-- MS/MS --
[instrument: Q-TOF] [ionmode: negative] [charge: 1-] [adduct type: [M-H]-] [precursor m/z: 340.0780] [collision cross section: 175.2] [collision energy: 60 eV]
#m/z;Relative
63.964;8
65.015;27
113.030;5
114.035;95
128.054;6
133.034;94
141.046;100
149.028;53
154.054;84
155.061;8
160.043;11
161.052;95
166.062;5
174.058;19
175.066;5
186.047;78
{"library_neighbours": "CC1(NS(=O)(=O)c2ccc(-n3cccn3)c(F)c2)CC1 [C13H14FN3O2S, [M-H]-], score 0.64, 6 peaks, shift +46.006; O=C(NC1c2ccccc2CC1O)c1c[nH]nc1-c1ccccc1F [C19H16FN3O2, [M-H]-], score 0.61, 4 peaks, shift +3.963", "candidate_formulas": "C9H19F3NO7P (+0.4 ppm), C9H11F4N7O3 (-2.0 ppm), C14H16FN3O4S (+2.1 ppm), C13H21ClFNO4S (-3.3 ppm), C14H17ClFN5S (-7.2 ppm); 87 CHNOPSFCl formulas within 10 ppm", "formula": "C14H16FN3O4S", "fragments": "161.052 C9H6FN2-; 154.054 C4H12NO3S-; 141.046 C9H5N2-; 63.964 O2S-", "groups": "ester; methoxy; sulfonamide; benzene ring; pyrazole; aryl fluoride", "smiles": "COC(=O)C(C)(C)NS(=O)(=O)c1ccc(-n2cccn2)c(F)c1"}
